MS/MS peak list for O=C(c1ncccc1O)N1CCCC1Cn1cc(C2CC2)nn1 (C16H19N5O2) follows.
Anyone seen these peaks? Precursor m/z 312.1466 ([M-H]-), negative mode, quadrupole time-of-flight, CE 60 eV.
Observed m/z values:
108.057	100
94.030	24
81.046	10
119.024	6
66.035	4
107.038	4
93.022	4
137.035	4
Ion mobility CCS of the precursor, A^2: 172.1
